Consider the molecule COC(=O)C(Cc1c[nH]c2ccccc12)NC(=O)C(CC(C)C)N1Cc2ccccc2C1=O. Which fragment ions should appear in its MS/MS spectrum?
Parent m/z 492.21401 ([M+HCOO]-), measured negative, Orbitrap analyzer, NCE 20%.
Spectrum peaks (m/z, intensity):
44.99759 = 5 <CHO2->,
132.04446 = 12 <C8H6NO->,
152.07044 = 15 <C8H10NO2->,
156.06525 = 3,
285.12253 = 47 <C16H17N2O3->,
317.14844 = 100 <C17H21N2O4->,
414.17990 = 3 <C25H24N3O3->,
446.20633 = 57 <C26H28N3O4->
